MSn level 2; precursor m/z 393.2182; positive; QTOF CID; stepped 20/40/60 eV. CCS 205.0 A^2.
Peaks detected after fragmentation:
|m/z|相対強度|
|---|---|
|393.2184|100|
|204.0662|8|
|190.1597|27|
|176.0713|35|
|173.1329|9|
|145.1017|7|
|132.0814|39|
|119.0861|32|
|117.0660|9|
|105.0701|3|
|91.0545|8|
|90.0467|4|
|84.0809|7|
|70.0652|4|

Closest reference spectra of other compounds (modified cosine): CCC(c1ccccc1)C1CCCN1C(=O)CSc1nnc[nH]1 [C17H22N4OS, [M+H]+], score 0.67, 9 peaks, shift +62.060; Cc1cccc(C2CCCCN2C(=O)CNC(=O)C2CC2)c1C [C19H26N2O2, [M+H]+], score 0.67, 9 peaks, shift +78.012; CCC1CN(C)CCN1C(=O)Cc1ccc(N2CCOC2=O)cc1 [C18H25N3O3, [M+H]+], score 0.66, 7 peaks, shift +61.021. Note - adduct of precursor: [M+H]+. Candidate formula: C24H28N2O3. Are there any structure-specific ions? 91.0545 = benzyl/tropylium; 84.0809 = tetrahydropyridinium (piperidine type). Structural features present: amide, carbamate, benzene ring, piperidine. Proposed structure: CCc1ccc(C2CCCN(C(=O)Cc3ccc(N4CCOC4=O)cc3)C2)cc1.
